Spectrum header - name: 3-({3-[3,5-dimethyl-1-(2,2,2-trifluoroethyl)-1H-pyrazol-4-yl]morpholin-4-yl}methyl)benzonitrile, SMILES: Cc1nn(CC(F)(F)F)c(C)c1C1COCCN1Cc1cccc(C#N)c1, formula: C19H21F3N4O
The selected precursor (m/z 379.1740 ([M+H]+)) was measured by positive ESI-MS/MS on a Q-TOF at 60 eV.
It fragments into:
- MAJOR [>30%]: 116.0500
- MODERATE [5-30%]: 89.0392, 109.0766, 124.0373, 179.0795, 191.0799, 221.0901
Ion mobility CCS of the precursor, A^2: 186.0
